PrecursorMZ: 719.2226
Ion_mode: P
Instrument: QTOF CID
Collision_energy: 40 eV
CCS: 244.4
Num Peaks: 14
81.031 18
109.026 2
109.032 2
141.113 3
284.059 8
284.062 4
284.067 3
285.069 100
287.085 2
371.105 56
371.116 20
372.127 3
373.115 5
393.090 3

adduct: [2M+Na]+
formula: C19H18F2O4
precursor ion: C38H36F4NaO8+
fragments: 81.031 C3H6NaO+
smiles: CC(C)(Oc1cc2c(cc1-c1cccc(C(F)F)c1)CCO2)C(=O)O
name: 2-({5-[3-(difluoromethyl)phenyl]-2,3-dihydro-1-benzofuran-6-yl}oxy)-2-methylpropanoic acid
